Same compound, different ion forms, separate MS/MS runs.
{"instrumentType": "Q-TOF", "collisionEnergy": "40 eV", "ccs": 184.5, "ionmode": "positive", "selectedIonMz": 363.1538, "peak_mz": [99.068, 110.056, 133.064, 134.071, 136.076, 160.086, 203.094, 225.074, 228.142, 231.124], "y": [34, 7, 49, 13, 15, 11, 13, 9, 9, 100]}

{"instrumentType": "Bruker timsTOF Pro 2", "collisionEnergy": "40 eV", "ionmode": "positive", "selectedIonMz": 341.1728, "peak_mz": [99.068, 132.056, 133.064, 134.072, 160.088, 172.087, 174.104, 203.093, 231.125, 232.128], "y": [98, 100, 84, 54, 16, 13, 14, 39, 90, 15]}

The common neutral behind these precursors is 340.1646 from 363.1538 as [M+Na]+, 340.1655 from 341.1728 as [M+H]+.
formula: C17H20N6O2
fragments: from the [M+H]+ precursor, 231.125 C12H15N4O+, 203.093 C10H11N4O+, 160.088 C9H10N3+, 134.072 C7H8N3+, 132.056 C7H6N3+
smiles: CC1OCCN(Cc2cn3cccnc3n2)C1c1nc(C2CC2)no1
